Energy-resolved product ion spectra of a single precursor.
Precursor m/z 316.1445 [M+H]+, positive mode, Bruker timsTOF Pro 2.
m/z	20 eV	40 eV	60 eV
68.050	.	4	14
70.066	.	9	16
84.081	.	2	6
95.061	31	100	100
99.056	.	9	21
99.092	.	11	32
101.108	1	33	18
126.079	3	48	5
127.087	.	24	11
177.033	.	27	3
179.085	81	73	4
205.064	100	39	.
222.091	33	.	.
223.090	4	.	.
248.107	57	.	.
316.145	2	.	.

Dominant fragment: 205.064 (C7H13N2O3S+) at low energy, 95.061 (C5H7N2+) at high energy.
{"formula": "C12H21N5O3S", "smiles": "CC(NC(=O)N1CCCN(S(C)(=O)=O)CC1)c1cn[nH]c1"}
